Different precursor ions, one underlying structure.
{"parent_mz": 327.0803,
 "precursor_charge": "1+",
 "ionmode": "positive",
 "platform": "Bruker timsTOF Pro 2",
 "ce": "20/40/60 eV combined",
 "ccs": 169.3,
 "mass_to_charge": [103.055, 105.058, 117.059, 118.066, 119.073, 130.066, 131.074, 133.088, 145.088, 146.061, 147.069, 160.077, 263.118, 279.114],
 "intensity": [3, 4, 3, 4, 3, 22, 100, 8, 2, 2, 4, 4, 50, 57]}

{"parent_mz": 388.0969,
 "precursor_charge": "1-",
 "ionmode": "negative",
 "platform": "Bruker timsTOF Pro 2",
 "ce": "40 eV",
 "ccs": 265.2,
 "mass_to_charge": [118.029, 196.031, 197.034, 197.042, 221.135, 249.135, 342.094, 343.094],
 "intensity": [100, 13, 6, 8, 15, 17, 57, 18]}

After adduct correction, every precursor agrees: 343.0996 from 327.0803 as [M+H-NH3]+; 343.0987 from 388.0969 as [M+HCOO]-.
Deduce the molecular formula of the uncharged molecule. C17H17N3O3S. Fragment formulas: from the [M+H-NH3]+ precursor, 263.118 C17H15N2O+; 133.088 C9H11N+; 131.074 C9H9N+; 130.066 C9H8N+; 105.058 C7H7N+. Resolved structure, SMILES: N#Cc1cccc(OCCN2CCc3cc(S(N)(=O)=O)ccc32)c1.
